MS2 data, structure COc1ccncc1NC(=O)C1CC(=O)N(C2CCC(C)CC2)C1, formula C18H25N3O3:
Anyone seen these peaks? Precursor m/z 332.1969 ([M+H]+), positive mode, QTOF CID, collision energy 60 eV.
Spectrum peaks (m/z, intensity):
- S [over 30%]: 125.071 [C6H9N2O+]
- M [5 to 30%]: 161.071 [C9H9N2O+], 110.048 [C5H6N2O+]
- W [up to 5%]: 108.045 [C6H6NO+], 135.056 [C7H7N2O+], 80.050 [C5H6N+], 98.060 [C5H8NO+]
Collision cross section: 182.4
